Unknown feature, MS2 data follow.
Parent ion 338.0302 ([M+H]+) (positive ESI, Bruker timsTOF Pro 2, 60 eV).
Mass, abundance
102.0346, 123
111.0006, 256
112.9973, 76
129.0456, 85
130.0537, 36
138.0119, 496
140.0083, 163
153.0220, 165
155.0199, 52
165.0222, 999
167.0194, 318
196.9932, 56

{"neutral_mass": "337.0223", "precursor_ion": "C13H13ClN5S2+", "fragments": "165.0222 C8H6ClN2+; 138.0119 C5H4N3S+; 111.0006 C4H3N2S+", "formula": "C13H12ClN5S2", "rdbe": "10", "groups": "aniline nitrogen, thioether, benzene ring, imidazole, aryl chloride", "smiles": "Clc1ccc2[nH]c(CSc3nnc(NC4CC4)s3)nc2c1"}
